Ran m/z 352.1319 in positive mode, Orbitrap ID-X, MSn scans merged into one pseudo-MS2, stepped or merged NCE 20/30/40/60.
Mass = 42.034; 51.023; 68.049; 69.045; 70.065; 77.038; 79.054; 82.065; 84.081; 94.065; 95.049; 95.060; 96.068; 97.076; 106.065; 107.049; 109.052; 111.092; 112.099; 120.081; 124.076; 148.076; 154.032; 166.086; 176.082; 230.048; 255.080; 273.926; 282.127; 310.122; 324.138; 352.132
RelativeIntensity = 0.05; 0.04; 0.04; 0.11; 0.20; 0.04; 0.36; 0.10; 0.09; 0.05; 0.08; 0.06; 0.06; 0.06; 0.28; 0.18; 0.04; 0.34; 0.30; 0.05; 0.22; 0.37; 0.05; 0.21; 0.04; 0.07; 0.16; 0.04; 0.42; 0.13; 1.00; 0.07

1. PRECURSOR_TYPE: [M+H]+
2. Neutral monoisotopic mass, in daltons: 351.1253
3. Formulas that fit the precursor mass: C9H15F6N7O (+1.1 ppm), C13H19F2N3O6 (+1.2 ppm), C16H21N3O4S (-1.9 ppm), C22H16F3N (+3.2 ppm), C13H23Cl2N5O2 (+5.0 ppm); 39 CHNOPSFCl formulas within 5 ppm
4. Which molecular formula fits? C16H21N3O4S
5. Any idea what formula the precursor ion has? C16H22N3O4S+
6. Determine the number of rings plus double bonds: 8
7. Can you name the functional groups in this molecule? amide, lactam, sulfonamide, benzene ring, piperazine
8. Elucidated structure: CC(=O)Nc1cc(S(=O)(=O)N2CCN(C3CC3)C(=O)C2)ccc1C
